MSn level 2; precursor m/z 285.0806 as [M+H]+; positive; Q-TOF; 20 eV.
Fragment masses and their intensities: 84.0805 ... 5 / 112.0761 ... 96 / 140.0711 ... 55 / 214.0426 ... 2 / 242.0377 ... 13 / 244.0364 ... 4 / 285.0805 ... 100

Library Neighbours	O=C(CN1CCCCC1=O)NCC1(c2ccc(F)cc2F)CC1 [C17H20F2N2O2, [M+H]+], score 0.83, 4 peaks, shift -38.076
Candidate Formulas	C13H14ClFN2O2 (+1.9 ppm), C12H14FN2O3P (+2.5 ppm), C11H10F2N4O3 (+4.3 ppm), C14H17FOS2 (+10.0 ppm); 40 CHNOPSFCl formulas within 10 ppm
Formula	C13H14ClFN2O2
Precursor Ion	C13H15ClFN2O2+
Diagnostic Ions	84.0805 = tetrahydropyridinium (piperidine type)
Rdbe	7
Smiles	CN1CC(C(=O)Nc2ccc(F)c(Cl)c2)CCC1=O
Name	N-(3-chloro-4-fluorophenyl)-1-methyl-6-oxopiperidine-3-carboxamide
